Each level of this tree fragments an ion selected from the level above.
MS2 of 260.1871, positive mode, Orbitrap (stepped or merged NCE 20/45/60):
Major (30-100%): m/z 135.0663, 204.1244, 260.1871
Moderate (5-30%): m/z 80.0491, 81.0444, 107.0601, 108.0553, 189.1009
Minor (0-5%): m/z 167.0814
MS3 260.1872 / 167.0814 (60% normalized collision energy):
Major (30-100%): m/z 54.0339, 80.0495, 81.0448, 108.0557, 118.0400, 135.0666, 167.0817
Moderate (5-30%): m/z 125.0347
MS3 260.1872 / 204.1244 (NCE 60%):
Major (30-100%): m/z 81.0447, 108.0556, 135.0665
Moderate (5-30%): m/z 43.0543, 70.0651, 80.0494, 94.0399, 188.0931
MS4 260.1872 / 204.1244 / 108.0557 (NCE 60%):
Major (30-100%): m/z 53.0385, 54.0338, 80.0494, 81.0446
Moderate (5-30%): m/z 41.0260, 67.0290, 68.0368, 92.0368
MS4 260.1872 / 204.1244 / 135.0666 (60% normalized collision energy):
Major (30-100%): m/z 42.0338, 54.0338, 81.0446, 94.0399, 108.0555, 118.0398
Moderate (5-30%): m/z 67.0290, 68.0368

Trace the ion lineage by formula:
C14H22N5+, minus C4H8 gives C10H14N5+
adduct	[M+H]+
formula	C14H21N5
smiles	CC(C)c1nccc(Nc2cnn(C(C)(C)C)c2)n1
